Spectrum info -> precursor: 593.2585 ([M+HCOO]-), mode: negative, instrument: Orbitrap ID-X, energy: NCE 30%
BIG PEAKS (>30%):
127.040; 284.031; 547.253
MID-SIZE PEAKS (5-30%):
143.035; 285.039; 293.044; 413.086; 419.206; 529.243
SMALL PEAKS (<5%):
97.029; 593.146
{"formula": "C29H40O10", "class": "Steroids and steroid derivatives / Steroid lactones", "smiles": "CC1CC(O)C2(O)OC3CC4(C=O)C(CCC5C4CCC4(C)C(O)(C6=CC(=O)OC6)CCC54O)CC3OC2O1"}
